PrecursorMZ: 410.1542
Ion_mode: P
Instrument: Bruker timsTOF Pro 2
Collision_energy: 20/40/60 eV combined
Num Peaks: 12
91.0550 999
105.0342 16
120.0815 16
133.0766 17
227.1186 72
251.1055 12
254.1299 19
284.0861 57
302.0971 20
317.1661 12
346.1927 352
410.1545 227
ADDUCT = [M+H]+
FORMULA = C22H23N3O3S
SMILES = O=S(=O)(Cc1ccccc1)N1CCC2(CC1)CC2c1nnc(-c2ccccc2)o1
